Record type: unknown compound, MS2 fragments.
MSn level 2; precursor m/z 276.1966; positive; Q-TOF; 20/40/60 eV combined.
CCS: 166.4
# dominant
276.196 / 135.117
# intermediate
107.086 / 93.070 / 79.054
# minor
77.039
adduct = [M+H]+
formula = C17H25NO2
smiles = C1C2CC3CC1CC(C(=O)NC1CC4CCC1O4)(C2)C3
